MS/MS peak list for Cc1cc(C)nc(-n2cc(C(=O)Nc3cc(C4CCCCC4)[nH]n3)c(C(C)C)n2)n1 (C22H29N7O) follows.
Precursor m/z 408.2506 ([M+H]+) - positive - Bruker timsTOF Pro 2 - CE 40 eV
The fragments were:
# low, <5%
176.1077; 225.1142 [C13H13N4+]
# mid, 5-30%
175.0984 [C9H11N4+]; 192.1139 [C10H14N3O+]; 215.1298 [C12H15N4+]; 390.2411 [C22H28N7+]
# high, >30%
217.1456 [C12H17N4+]; 243.1249 [C13H15N4O+]
CCS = 219.4
